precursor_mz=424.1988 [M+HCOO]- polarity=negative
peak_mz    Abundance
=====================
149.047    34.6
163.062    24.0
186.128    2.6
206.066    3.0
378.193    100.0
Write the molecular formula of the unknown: C21H25N5O2
So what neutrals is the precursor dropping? CH2O2 (formic acid from the adduct) to 378.193
Give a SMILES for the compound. Cn1ncc2c(=O)n(CC(=O)NC3CC(C)(C)CCc4ccccc43)cnc21
Instrument: Bruker timsTOF Pro 2
Collision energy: 20/40/60 eV combined
CCS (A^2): 209.1
